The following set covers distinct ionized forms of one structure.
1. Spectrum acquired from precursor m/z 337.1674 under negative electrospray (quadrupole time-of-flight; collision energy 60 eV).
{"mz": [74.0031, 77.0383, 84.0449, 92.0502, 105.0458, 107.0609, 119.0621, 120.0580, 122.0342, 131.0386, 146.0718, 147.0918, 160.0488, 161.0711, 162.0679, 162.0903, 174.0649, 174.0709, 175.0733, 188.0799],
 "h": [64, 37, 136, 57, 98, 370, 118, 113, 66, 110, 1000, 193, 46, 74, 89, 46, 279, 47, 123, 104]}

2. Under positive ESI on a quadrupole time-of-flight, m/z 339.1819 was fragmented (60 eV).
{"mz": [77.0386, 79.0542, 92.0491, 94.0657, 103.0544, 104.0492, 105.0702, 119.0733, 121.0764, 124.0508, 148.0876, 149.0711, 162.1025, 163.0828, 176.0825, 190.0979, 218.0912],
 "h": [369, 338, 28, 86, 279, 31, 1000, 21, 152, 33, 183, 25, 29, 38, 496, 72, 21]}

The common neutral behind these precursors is 338.1747 from 337.1674 as [M-H]-; 338.1746 from 339.1819 as [M+H]+.
Formula: C19H22N4O2
Fragments: from the [M-H]- precursor, 188.0799 C10H10N3O-, 174.0649 C9H8N3O-, 146.0718 C8H8N3-, 120.0580 C6H6N3-, 84.0449 C4H6NO-
Smiles: Cc1nc2cc(O)nn2c(C)c1CCC(=O)NC(C)c1ccccc1
